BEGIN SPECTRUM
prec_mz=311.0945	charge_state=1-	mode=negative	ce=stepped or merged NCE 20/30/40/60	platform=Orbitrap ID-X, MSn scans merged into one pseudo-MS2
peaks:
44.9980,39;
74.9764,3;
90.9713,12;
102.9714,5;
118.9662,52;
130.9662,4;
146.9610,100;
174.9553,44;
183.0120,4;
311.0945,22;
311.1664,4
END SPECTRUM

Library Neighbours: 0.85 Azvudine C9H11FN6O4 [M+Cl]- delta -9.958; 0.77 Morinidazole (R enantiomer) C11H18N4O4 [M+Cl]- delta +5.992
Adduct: [M-H]-
Neutral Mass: 312.1029
Formula: C18H17ClN2O
Smiles: CC(=NNC(=O)C1CC1c1ccccc1)c1ccccc1Cl
Name: N'-[(1E)-1-(2-chlorophenyl)ethylidene]-2-phenylcyclopropanecarbohydrazide
